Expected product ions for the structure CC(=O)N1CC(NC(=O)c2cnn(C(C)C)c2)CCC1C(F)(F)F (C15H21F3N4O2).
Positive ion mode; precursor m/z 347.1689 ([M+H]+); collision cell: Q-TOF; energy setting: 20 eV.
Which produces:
mz = 95.025 | height = 94
mz = 137.072 | height = 999
mz = 305.160 | height = 97
mz = 347.170 | height = 229
CCS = 179.1
